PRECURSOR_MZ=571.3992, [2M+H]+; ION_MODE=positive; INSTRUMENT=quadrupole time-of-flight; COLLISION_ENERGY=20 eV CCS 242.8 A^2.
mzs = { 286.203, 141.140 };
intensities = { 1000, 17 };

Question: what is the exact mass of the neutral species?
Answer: 285.1953
Question: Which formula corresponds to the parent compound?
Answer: C16H23N5
Question: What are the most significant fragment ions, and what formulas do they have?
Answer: 286.203 C16H24N5+
Question: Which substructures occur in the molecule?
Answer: secondary amine; benzene ring
Question: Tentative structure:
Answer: CC1CCNCCC1NCc1nncn1-c1ccccc1
